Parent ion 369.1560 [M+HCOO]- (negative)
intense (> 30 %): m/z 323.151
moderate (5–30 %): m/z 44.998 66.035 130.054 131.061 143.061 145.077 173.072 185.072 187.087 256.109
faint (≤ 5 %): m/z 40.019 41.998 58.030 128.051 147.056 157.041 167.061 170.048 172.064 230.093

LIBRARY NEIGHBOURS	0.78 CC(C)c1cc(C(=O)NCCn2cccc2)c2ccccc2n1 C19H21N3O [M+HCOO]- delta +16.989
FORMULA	C18H20N4O2
PRECURSOR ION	C19H21N4O4-
NEUTRAL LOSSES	CH2O2 (formic acid from the adduct) to 323.151
SMILES	CC(=O)Nc1cccc2c1ccn2CC(=O)NCCn1cccc1
INSTRUMENT	Orbitrap ID-X, MSn scans merged into one pseudo-MS2
COLLISION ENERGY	merged NCE 15/20/40/60
